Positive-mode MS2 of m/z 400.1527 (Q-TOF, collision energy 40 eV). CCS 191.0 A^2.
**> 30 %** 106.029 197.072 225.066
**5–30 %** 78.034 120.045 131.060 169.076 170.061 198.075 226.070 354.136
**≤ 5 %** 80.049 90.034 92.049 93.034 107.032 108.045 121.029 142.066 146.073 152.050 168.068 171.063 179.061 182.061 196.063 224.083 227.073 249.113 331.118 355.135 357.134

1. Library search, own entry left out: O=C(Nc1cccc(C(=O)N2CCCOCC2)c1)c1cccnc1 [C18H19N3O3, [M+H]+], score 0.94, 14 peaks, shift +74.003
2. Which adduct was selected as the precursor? [M+H]+
3. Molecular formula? C21H17N7O2
4. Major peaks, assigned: 225.066 C13H9N2O2+; 197.072 C12H9N2O+; 169.076 C11H9N2+; 106.029 C6H4NO+; 78.034 C5H4N+
5. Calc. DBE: 17
6. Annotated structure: c1(-n2nnnc2C)cccc(NC(=O)c2cccc(NC(=O)c3cccnc3)c2)c1
7. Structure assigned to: N-(3-{[3-(5-methyl-1H-1,2,3,4-tetrazol-1-yl)phenyl]carbamoyl}phenyl)pyridine-3-carboxamide
